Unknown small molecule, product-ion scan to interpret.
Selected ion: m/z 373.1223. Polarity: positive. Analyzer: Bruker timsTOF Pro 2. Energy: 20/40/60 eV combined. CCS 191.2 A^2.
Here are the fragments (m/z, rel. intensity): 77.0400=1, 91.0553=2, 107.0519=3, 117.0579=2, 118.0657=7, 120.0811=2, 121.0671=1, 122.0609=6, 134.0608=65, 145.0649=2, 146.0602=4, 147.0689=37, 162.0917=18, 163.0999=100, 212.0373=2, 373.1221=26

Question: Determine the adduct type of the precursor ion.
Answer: [M+H]+
Question: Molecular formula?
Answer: C19H20N2O4S
Question: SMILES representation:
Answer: Cc1ccc2c(c1)N(S(=O)(=O)c1ccc3c(c1)CC(=O)N3C)CC(C)O2
Question: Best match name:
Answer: 5-[(2,6-dimethyl-3,4-dihydro-2H-1,4-benzoxazin-4-yl)sulfonyl]-1-methyl-2,3-dihydro-1H-indol-2-one
